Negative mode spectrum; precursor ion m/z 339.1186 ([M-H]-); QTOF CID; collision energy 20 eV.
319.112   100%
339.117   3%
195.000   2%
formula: C16H21FN2O3S
fragments: 319.112 C16H19N2O3S-
smiles: CC(=O)Nc1cc(S(=O)(=O)N2CCC3CCCCC32)ccc1F
